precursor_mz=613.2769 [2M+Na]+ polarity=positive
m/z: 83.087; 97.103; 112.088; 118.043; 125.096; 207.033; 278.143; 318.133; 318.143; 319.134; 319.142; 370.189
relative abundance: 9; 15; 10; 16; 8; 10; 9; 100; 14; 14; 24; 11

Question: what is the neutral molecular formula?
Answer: C16H17N5O
Question: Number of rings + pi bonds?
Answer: 11
Question: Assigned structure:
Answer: c1cnc(C(=O)Nc2ccc3c(ccn3CCC)c2)c(N)n1
Question: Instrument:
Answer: Bruker timsTOF Pro 2
Question: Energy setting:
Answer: 60 eV
Question: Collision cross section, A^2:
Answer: 237.0
